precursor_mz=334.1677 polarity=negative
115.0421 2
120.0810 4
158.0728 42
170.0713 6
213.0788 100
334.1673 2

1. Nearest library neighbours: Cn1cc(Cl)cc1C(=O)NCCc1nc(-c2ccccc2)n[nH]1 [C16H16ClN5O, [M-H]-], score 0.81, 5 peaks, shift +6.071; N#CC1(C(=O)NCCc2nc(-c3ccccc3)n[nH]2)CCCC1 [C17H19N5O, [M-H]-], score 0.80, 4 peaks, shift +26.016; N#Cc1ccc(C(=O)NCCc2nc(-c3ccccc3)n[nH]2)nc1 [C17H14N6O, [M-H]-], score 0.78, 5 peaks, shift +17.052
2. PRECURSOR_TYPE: [M-H]-
3. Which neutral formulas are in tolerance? C16H30FNOS2 (-0.9 ppm), C19H21N5O (+1.1 ppm), C15H26FNO6 (+1.7 ppm), C16H27F2NO2S (+5.7 ppm); 29 CHNOPSFCl formulas within 10 ppm
4. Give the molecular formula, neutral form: C19H21N5O
5. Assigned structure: CC(C)(C(=O)NCCc1nc(-c2ccccc2)n[nH]1)c1ccccn1
6. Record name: 2-methyl-N-[2-(3-phenyl-1H-1,2,4-triazol-5-yl)ethyl]-2-(pyridin-2-yl)propanamide
7. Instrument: Bruker timsTOF Pro 2
8. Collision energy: 40 eV
9. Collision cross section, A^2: 182.7
